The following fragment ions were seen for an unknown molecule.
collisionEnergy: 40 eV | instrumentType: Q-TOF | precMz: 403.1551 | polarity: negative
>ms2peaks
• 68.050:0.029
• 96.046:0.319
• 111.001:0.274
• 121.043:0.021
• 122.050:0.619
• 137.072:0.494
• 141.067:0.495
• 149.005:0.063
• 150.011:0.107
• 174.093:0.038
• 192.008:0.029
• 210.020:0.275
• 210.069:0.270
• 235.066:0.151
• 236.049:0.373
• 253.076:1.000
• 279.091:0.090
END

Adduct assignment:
[M-H]-
Formula:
C20H25ClN4O3
List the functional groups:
amide; benzene ring; piperidine; aryl chloride
Structure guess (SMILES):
O=C(NC(C(=O)N1CCCC(c2nc(C)no2)C1)C(C)C)c1ccc(Cl)cc1
